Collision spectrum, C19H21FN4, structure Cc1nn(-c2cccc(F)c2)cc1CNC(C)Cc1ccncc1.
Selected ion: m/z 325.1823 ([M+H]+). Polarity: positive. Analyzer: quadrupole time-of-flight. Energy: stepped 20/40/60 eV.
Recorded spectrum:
Dominant, > 30 %: m/z 189.0827 [C11H10FN2+]
Intermediate, 5–30 %: m/z 101.0389 [C8H5+]; 148.0561
Minor, ≤ 5 %: m/z 95.0294 [C6H4F+]; 121.0454; 122.0404; 128.0495; 146.0403 [C9H5FN+]
